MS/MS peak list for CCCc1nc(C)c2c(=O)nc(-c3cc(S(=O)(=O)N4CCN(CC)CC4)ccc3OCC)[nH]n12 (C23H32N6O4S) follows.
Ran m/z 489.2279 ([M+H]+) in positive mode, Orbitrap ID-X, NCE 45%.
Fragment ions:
strong (>30%): 169.0970
medium (5-30%): 58.0650 [C3H8N+] 72.0806 [C4H10N+] 99.0916 [C5H11N2+] 113.1072 [C6H13N2+] 299.1138 312.1579 489.2267 [C23H33N6O4S+]
weak (<5%): 57.0573 [C3H7N+] 111.0916 [C6H11N2+] 151.0868 284.1269
